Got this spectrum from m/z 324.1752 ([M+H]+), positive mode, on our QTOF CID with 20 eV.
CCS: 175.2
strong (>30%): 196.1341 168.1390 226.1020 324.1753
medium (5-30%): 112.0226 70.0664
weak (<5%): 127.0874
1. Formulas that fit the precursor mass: C13H23F6NO (-1.4 ppm), C9H25N9S2 (+1.5 ppm), C16H25N3O2S (+3.6 ppm), C15H27ClFNO3 (+4.9 ppm), C18H26ClNO2 (+8.4 ppm); 27 CHNOPSFCl formulas within 10 ppm
2. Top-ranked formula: C16H25N3O2S
3. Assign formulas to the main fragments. 226.1020 C10H16N3OS+, 196.1341 C11H18NO2+, 168.1390 C10H18NO+, 112.0226 C5H6NS+, 70.0664 C4H8N+
4. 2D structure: C1(C(=O)NCc2scnc2C)CCCN1C(=O)CC(C)(C)C
